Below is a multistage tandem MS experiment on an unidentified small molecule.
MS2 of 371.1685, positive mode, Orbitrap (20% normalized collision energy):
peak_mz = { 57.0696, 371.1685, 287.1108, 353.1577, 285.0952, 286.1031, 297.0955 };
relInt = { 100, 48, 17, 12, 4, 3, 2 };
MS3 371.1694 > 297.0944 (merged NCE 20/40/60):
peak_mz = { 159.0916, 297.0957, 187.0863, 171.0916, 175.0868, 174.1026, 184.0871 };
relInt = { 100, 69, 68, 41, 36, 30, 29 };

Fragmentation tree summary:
C17H22F3N4O2+ -(CH11FO2)-> C16H11F2N4+
Adduct: [M+H]+
Formula: C17H21F3N4O2
Smiles: CN(C)c1ccc(NC(=O)C(C)(C)C)c(Cc2nnc(C(F)(F)F)o2)c1
